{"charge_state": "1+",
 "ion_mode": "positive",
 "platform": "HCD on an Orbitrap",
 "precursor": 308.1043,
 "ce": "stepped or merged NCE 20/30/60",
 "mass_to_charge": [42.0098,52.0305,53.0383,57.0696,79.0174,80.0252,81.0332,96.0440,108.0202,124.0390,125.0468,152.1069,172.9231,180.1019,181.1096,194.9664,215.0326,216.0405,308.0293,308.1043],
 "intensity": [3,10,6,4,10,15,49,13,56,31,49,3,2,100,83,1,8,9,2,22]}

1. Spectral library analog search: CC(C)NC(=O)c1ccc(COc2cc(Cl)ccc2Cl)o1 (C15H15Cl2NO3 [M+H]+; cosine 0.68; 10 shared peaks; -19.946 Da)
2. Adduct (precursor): [M+H]+
3. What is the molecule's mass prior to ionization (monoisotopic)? 307.0975
4. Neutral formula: C16H18ClNO3
5. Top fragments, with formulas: 181.1096 C10H15NO2+; 180.1019 C10H14NO2+; 125.0468 C6H7NO2+; 124.0390 C6H6NO2+; 81.0332 C5H5O+
6. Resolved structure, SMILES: O=C(NC(C)CC)c1ccc(COc2ccc(Cl)cc2)o1
7. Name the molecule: N-(sec-butyl)-5-[(4-chlorophenoxy)methyl]-2-furamide
